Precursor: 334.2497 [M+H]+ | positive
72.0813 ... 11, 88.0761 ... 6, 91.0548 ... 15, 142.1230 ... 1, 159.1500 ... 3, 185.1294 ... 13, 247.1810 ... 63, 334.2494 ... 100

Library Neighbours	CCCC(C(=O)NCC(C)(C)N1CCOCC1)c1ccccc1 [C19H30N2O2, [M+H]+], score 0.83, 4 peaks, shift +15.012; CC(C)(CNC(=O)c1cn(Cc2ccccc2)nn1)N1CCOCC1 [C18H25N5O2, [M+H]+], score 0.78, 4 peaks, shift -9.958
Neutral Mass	333.2416
Formula	C19H31N3O2
Fragments	247.1810 C15H23N2O+; 185.1294 C9H17N2O2+; 91.0548 C7H7+; 88.0761 C4H10NO+; 72.0813 C4H10N+
Smiles	CC(CCc1ccccc1)NC(=O)NCC(C)(C)N1CCOCC1
Instrument	Bruker timsTOF Pro 2
Collision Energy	20/40/60 eV combined
Ccs	180.2
